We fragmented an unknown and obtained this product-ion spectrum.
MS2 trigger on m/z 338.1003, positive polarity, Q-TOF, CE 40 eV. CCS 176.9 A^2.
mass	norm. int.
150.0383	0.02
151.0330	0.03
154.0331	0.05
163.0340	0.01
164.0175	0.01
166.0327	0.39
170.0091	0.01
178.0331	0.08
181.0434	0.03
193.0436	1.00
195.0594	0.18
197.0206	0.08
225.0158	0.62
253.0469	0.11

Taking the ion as [M+H]+, the neutral mass is 338.1003 - 1.0073 = 337.0930 Da.
The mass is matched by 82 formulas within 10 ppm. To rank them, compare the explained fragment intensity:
C11H16FN3O8 +2.6 ppm, 100%
C15H19N3O2S2 +3.4 ppm, 100%
C13H13F2N7S +2.7 ppm, 99%
Candidates C15H19N3O2S2 and C11H16FN3O8 share identical fragment coverage; final call C15H19N3O2S2 (+3.4 ppm, RDBE 8).
Interpreting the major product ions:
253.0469 C11H13N2OS2+, loss of C4H7NO
225.0158 C9H9N2OS2+, loss of C6H11NO
197.0206 C8H9N2S2+, loss of C7H11NO2
195.0594 C9H11N2OS+, loss of C6H9NOS
193.0436 C9H9N2OS+, loss of C6H11NOS
Bond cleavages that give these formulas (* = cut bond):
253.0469 *C(C)SCc1nc2sc(C)c(C)c2c(=O)[nH]1
225.0158 *SCc1nc2sc(C)c(C)c2c(=O)[nH]1
195.0594 *Cc1nc2sc(C)c(C)c2c(=O)[nH]1
193.0436 *Cc1nc2sc(C)c(C)c2c(=O)[nH]1
Record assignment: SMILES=Cc1sc2nc(CSC(C)C(=O)NC3CC3)[nH]c(=O)c2c1C; formula=C15H19N3O2S2
